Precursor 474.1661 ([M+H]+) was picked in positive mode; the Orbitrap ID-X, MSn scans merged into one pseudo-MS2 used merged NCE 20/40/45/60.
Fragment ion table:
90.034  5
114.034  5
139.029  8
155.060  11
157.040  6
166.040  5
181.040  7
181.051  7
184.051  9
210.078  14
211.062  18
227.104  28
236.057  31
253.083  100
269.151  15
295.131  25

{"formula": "C22H19F4N7O", "class": "Pyrazoles", "smiles": "CC(C)n1nc(-c2ccc(NC(=O)Nc3cc(C(F)(F)F)ccc3F)cc2)c2c(N)ncnc21", "name": "AD80"}
